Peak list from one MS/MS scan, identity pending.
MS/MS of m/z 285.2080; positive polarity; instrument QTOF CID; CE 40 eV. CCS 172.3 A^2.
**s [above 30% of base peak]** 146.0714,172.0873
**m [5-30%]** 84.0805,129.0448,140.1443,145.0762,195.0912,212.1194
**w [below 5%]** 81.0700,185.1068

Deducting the [M+H]+ adduct from the precursor gives 285.2080 - 1.0073 = 284.2007 Da.
Within 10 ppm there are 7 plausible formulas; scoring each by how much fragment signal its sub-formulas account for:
C17H24N4 +2.2 ppm, 95%
C7H22F2N10 +3.6 ppm, 31%
C16H29ClN2 -4.2 ppm, 34%
Assigned: C17H24N4; ppm error +2.2; rings + double bonds 8.
The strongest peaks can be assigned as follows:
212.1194 C13H14N3+, loss of C4H11N
195.0912 C13H11N2+, loss of C4H14N2
172.0873 C10H10N3+, loss of C7H15N
146.0714 C8H8N3+, loss of C9H17N
140.1443 C9H18N+, loss of C8H7N3
129.0448 C8H5N2+, loss of C9H20N2
84.0805 C5H10N+, loss of C12H15N3; tetrahydropyridinium (piperidine type)
Substructure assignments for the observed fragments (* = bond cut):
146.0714 *Nc1ncnc2ccccc12
140.1443 *C1CC(C)(C)NC(C)(C)C1
129.0448 *c1ncnc2ccccc12
Everything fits N-(2,2,6,6-tetramethylpiperidin-4-yl)quinazolin-4-amine, C17H24N4, SMILES CC1(C)CC(Nc2ncnc3ccccc23)CC(C)(C)N1.
